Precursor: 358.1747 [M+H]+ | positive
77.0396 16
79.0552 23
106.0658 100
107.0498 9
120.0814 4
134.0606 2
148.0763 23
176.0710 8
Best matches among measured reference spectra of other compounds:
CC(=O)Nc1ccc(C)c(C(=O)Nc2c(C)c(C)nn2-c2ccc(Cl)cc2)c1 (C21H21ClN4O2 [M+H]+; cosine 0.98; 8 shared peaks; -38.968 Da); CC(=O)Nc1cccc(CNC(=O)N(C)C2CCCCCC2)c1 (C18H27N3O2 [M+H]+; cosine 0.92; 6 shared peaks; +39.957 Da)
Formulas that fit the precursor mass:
C17H22F3N3O2 (+2.8 ppm), C11H25ClFN7O3 (-4.8 ppm), C14H23N5O6 (+7.3 ppm); 53 CHNOPSFCl formulas within 10 ppm
Which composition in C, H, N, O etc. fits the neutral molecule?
C17H22F3N3O2
Compound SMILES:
CC(=O)Nc1ccc(C)c(C(=O)NCC2CCN(CC(F)(F)F)C2)c1
Which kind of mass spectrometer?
Bruker timsTOF Pro 2
Which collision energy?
60 eV
Collision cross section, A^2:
180.3
